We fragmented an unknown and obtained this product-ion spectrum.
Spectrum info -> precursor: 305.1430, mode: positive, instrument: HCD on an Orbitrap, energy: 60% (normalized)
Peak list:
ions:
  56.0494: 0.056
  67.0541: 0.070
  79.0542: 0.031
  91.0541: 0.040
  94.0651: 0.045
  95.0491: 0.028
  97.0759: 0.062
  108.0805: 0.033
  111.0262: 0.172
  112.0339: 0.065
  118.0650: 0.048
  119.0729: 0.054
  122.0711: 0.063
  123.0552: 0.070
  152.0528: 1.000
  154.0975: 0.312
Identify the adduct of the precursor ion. [M+H]+. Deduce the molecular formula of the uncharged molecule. C15H20N4OS. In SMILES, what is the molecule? COc1nc(C)cc(N(C)Cc2nc3c(s2)CCCC3)n1.
